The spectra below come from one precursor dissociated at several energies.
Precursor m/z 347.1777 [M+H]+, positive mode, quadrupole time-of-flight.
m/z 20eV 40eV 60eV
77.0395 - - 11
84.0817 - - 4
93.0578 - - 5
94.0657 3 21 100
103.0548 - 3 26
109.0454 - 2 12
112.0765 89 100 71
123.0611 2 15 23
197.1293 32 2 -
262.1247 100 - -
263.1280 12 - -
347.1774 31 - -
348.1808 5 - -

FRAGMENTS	262.1247 C15H17FNO2+; 123.0611 C8H8F+; 112.0765 C6H10NO+; 109.0454 C7H6F+
FORMULA	C19H23FN2O3
SMILES	O=C(NC1CC1)C1CC2OCCC2N1C(=O)CCc1ccccc1F
